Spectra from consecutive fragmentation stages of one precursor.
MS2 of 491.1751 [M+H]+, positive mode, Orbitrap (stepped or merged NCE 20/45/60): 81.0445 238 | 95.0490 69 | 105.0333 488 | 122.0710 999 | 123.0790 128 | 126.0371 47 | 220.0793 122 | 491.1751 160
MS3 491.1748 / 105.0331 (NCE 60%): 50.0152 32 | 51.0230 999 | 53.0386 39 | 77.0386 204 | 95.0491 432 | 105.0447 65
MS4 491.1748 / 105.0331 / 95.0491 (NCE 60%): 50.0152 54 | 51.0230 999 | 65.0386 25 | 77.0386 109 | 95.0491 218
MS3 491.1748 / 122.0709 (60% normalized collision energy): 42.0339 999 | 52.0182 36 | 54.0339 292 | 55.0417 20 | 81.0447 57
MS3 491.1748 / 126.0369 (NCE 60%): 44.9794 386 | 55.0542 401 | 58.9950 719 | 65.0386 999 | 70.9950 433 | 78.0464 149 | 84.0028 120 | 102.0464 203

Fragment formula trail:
C26H27N4O4S+, minus C19H22N4O3S gives C7H5O+
C26H27N4O4S+, minus C20H19NO4S gives C6H8N3+
FORMULA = C26H26N4O4S
SMILES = CC(=C(CCOC(=O)c1ccccc1)SC(=O)c1ccccc1)N(C=O)Cc1cnc(C)nc1N
NAME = Bentiamine
